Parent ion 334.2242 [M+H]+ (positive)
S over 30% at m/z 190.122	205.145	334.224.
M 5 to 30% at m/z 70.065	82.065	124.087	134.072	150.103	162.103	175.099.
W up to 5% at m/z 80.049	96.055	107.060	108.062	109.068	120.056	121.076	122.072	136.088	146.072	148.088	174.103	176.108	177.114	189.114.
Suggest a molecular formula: C17H27N5O2. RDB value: 7. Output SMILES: CC1CN(C(=O)CN2CCN(c3cc(C4CC4)n[nH]3)CC2)CCO1. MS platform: Bruker timsTOF Pro 2. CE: stepped 20/40/60 eV. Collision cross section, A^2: 190.2.
